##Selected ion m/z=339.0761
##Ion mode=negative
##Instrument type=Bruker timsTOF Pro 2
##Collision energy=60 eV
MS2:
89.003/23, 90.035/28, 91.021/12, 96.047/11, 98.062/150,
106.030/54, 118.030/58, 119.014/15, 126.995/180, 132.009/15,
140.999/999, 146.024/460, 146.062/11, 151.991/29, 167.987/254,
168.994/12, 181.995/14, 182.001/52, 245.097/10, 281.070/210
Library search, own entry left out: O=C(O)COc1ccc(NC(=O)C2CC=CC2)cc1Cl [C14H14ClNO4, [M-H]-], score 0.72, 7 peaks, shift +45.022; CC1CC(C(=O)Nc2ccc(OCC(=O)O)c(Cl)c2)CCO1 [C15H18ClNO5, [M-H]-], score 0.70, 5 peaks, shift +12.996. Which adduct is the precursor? [M-H]-. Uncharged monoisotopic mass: 340.0826. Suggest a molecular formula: C15H17ClN2O5. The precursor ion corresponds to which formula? C15H16ClN2O5-. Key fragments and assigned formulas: 281.070 C13H14ClN2O3-, 167.987 C7H3ClNO2-, 146.024 C8H4NO2-, 126.995 C6H4ClO-, 98.062 C5H8NO-. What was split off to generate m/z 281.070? C2H2O2. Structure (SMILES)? O=C(O)COc1ccc(NC(=O)CN2CCCCC2=O)cc1Cl.
